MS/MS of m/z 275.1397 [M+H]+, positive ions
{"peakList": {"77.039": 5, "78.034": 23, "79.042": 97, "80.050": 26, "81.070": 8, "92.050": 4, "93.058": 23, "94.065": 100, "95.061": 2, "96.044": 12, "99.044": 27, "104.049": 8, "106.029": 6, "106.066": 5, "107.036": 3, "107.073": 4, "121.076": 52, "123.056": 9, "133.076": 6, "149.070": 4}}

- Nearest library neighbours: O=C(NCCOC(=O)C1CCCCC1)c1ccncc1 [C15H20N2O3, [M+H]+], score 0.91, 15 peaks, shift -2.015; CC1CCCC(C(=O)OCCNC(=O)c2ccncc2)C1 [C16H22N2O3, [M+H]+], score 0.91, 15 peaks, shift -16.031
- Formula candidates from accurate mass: C15H18N2O3 (+2.5 ppm), C13H20F2N2S (+3.3 ppm), C9H19N6O2P (+6.2 ppm), C15H21ClF2 (+8.9 ppm); 19 CHNOPSFCl formulas within 10 ppm
- Formula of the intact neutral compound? C15H18N2O3
- Fragment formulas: 121.076 C7H9N2+, 99.044 C5H7O2+, 94.065 C6H8N+, 80.050 C5H6N+, 79.042 C5H5N+
- Give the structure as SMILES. O=C(NCCOC(=O)C1CC=CCC1)c1ccncc1
- MS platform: Bruker timsTOF Pro 2
- CE: 60 eV
- CCS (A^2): 170.9
